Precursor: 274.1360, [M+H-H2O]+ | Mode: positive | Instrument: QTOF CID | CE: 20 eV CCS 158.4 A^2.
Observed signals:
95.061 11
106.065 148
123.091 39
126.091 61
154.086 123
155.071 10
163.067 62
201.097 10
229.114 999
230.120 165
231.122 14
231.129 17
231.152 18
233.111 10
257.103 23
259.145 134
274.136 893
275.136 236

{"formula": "C15H18FN3O2", "smiles": "c1c(F)ccc(C#N)c1CN1CCCC(O)(CC(N)=O)C1"}
